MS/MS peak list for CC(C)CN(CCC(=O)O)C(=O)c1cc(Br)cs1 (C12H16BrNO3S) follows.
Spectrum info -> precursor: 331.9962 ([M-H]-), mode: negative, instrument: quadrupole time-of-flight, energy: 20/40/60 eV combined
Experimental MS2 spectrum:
78.920:234[Br-] 160.907:999[C4H2BrS-] 259.974:376[C9H11BrNOS-] 331.996:68[C12H15BrNO3S-]
Collision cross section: 171.6
